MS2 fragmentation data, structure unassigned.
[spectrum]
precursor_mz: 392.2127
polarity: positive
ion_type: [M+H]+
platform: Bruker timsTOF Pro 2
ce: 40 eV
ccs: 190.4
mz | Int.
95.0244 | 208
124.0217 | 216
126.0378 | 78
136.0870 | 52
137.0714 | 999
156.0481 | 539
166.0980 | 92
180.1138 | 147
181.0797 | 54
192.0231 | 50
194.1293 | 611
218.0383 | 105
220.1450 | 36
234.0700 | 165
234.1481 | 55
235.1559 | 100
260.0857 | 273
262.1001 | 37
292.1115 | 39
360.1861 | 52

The [M+H]+ assignment implies a neutral mass of 392.2127 - 1.0073 = 391.2054 Da.
The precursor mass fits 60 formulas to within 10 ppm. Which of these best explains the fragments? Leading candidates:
C16H30FN5O3S +0.2 ppm, 80%
C17H34N3O3PS -1.1 ppm, 78%
C19H29N5O2S +3.1 ppm, 97%
C14H30ClN9S +5.3 ppm, 79%
Taking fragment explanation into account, C19H29N5O2S ranks highest (+3.1 ppm; RDBE 8).
Product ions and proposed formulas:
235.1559 C12H19N4O+, loss of C7H11NOS
234.0700 C11H12N3OS+, loss of C8H18N2O
194.1293 C10H16N3O+, loss of C9H14N2OS
180.1138 C9H14N3O+, loss of C10H16N2OS
166.0980 C8H12N3O+, loss of C11H18N2OS
156.0481 C7H10NOS+, loss of C12H20N4O
137.0714 C7H9N2O+, loss of C12H21N3OS
124.0217 C6H6NS+, loss of C13H24N4O2
95.0244 C4H3N2O+, loss of C15H27N3OS
Assigned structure COC(C)c1nc(CN2CCCN(C(=O)c3ccn(C(C)C)n3)CC2)cs1; molecular formula C19H29N5O2S.
